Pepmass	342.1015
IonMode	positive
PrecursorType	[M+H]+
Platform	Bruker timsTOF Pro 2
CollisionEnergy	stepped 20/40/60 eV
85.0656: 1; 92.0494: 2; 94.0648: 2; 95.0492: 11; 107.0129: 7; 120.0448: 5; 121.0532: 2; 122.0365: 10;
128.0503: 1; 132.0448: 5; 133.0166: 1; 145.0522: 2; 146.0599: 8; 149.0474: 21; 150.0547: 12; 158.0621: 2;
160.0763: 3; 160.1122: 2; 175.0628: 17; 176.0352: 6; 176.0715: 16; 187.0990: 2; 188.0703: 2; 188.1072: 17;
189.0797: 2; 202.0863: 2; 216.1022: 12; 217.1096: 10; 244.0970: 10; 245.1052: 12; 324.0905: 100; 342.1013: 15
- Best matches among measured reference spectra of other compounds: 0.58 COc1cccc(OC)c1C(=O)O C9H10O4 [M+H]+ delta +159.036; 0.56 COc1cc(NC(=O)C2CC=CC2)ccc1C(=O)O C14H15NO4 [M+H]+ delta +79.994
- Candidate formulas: C10H18Cl2FN7O (+2.4 ppm), C15H19NO6S (+2.7 ppm), C13H18F3NO4S (+9.9 ppm); 77 CHNOPSFCl formulas within 10 ppm
- Formula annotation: C15H19NO6S
- Assign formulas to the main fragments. 324.0905 C15H18NO5S+, 188.1072 C12H14NO+, 149.0474 C8H7NO2+
- Which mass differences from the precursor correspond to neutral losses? H2O (water) to 324.0905
- Which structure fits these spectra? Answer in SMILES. COc1cc(NC(=O)C2(S(C)(=O)=O)CCCC2)ccc1C(=O)O
